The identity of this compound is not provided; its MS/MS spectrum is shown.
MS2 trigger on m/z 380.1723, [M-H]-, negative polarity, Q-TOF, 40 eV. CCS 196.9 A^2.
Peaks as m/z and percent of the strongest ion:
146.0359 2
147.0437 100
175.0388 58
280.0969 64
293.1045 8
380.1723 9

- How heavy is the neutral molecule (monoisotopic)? 381.1801
- Identify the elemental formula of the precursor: C20H22N5O3-
- What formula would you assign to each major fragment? 293.1045 C16H13N4O2-
- Give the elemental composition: C20H23N5O3
- Structure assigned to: 4-hydroxy-1-methyl-N-[2-(morpholin-4-yl)-1-phenylethyl]-1H-pyrazolo[3,4-b]pyridine-5-carboxamide
- Proposed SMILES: Cn1ncc2c(O)c(C(=O)NC(CN3CCOCC3)c3ccccc3)cnc21
